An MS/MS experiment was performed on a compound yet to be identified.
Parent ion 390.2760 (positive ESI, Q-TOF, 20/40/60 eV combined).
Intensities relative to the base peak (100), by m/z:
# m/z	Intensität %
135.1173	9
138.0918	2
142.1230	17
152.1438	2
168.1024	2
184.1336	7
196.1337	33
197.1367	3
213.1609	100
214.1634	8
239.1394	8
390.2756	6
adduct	[M+H]+
formula	C22H35N3O3
smiles	O=C(NCCC(=O)N1CCC2(CCCOC2)C1)NC12CC3CC(CC(C3)C1)C2
